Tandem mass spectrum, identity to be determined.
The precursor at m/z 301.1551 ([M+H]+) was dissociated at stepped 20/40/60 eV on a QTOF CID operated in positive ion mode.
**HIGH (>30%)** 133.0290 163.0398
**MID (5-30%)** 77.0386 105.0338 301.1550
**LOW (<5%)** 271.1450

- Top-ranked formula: C17H20N2O3
- What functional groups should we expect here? amide; tertiary amine; benzene ring; piperazine; alkyne
- Compound: 1-(but-3-yn-1-yl)-4-(2,4-dihydro-1,3-benzodioxine-6-carbonyl)piperazine
- 2D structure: C#CCCN1CCN(C(=O)c2ccc3c(c2)COCO3)CC1
